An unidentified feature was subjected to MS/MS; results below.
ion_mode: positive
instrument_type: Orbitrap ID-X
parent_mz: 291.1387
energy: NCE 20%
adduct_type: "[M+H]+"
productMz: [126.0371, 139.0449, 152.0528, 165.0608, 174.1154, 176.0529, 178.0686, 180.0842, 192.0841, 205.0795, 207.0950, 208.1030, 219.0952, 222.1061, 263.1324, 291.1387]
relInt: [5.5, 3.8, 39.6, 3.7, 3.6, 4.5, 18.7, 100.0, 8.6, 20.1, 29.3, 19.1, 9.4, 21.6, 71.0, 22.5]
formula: C13H18N6S
smiles: C1CCc2sc(C3CCCN(c4nnnn4C)C3)nc21
